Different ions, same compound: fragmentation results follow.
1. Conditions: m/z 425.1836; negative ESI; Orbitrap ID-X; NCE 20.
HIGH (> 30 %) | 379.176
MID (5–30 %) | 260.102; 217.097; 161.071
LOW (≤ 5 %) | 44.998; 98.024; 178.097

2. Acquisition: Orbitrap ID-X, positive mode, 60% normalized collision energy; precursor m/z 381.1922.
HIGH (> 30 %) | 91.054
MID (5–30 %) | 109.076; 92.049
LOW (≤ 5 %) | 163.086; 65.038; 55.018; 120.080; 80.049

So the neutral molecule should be 380.1854 from 425.1836 as [M+HCOO]-; 380.1849 from 381.1922 as [M+H]+.
formula: C21H24N4O3
fragments: from the [M+H]+ precursor, 163.086 C9H11N2O+, 109.076 C6H9N2+, 92.049 C6H6N+, 91.054 C7H7+
smiles: O=C(CCNC(=O)C1CC(=O)N(Cc2ccccc2)C1)NCc1cccnc1
